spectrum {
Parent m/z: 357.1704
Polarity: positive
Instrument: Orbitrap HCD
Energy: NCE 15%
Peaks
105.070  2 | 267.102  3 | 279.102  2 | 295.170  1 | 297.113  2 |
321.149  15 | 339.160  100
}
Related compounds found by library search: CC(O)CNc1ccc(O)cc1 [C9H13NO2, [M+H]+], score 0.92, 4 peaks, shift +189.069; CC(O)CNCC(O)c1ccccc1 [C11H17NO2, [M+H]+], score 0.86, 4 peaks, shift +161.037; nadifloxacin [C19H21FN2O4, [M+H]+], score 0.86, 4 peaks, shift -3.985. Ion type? [M+H]+. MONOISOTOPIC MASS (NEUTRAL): 356.1624. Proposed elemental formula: C21H24O5. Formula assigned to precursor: C21H25O5+. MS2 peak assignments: 339.160 C21H23O4+; 321.149 C21H21O3+. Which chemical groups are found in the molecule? carboxylic acid, alcohol, methoxy, benzene ring. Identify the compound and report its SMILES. c1c(CCc2ccccc2)c(C(=O)O)c2c(c1OC)CC(C(C)(C)O)O2.
